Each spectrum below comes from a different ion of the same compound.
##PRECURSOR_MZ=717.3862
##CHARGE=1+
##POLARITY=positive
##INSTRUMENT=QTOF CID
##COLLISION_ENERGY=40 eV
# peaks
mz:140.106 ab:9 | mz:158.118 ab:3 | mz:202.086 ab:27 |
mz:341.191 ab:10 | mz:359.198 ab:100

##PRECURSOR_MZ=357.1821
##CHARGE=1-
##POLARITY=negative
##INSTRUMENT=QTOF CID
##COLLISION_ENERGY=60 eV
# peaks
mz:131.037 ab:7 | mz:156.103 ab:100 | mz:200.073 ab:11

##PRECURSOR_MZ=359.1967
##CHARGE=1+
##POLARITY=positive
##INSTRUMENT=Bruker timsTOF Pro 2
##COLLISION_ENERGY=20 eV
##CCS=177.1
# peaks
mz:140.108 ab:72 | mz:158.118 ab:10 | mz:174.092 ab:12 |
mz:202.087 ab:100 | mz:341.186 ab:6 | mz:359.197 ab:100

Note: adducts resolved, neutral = 358.1895 from 717.3862 as [2M+H]+; 358.1894 from 357.1821 as [M-H]-; 358.1894 from 359.1967 as [M+H]+.
1. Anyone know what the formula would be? C20H26N2O4
2. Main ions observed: from the [2M+H]+ precursor, 359.198 C20H27N2O4+; 202.086 C12H12NO2+; 140.106 C8H14NO+
3. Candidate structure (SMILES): O=C(O)CCC1CCCN(C(=O)Cc2ccc(N3CCCC3=O)cc2)C1
